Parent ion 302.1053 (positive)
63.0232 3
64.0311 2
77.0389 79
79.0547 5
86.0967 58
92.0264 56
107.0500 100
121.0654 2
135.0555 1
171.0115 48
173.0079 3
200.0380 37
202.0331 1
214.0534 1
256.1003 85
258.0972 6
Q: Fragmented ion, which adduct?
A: [M+H]+
Q: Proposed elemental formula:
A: C13H19NO5S
Q: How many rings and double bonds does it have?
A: 5
Q: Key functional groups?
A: carboxylic acid; methoxy; sulfonamide; benzene ring
Q: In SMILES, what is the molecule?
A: COc1cccc(S(=O)(=O)N(CC(=O)O)CC(C)C)c1
Q: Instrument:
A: Bruker timsTOF Pro 2
Q: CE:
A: stepped 20/40/60 eV
Q: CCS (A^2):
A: 161.1
